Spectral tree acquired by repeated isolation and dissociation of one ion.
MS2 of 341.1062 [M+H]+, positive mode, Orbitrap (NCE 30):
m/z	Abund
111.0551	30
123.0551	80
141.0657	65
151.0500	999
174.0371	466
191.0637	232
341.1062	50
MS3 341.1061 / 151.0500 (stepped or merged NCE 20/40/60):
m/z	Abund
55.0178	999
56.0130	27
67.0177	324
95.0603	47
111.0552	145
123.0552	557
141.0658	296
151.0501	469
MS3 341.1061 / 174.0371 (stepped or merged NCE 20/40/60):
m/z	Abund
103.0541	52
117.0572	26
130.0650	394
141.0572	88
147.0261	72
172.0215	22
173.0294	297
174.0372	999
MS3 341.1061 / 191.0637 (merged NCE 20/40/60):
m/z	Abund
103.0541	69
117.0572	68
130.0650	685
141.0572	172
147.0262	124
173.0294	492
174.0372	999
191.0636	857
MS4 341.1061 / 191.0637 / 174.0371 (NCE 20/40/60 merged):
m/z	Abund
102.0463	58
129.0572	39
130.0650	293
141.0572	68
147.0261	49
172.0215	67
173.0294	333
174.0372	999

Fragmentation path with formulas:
C17H17N4O2S+, minus C10H10N2S gives C7H7N2O2+
C17H17N4O2S+, minus C7H9N3O2 gives C10H8NS+
C17H17N4O2S+, minus C7H6N2O2 gives C10H11N2S+, minus H3N gives C10H8NS+
1. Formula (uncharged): C17H16N4O2S
2. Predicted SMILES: Cc1cc(=O)n(CC(=O)NCc2cccnc2-c2cccs2)cn1
